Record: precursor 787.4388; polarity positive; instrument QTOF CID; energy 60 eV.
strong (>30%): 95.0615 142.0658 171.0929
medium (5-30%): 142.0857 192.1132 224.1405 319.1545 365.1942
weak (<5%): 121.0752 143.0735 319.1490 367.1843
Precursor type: [2M+H]+
Candidate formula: C22H27N5O2
Deduced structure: C1(c2cnn(C)c2)C(CNCc2ccc3ncccc3c2)CC(=O)N1CCOC
